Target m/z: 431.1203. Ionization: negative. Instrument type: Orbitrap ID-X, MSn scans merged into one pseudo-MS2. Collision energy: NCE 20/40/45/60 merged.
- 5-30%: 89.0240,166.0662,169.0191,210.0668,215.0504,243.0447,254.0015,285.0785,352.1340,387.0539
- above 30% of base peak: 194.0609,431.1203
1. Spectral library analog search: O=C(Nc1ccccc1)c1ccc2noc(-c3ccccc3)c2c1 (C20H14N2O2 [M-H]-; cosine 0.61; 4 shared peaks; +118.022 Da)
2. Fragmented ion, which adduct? [M-H]-
3. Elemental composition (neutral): C22H25ClN2O3S
4. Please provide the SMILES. CS(=O)(=O)N(Cc1ccccc1Cl)c1ccc(C(=O)NC2CC3CCC2C3)cc1
